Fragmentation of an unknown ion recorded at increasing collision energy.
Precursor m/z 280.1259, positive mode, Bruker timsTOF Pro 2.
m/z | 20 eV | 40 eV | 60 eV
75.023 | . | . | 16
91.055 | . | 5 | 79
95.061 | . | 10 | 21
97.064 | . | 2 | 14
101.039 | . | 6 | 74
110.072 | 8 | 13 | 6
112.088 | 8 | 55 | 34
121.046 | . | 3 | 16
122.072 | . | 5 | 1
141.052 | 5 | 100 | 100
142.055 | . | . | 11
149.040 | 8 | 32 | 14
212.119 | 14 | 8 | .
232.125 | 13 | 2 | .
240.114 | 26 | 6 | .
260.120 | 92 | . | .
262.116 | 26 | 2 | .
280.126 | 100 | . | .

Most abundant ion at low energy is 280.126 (C14H16F2N3O+); at high energy it is 141.052 (C8H7F2+).
Adduct: [M+H]+
Formula: C14H15F2N3O
Smiles: Cc1n[nH]c(NC(=O)Cc2cccc(C(F)F)c2)c1C
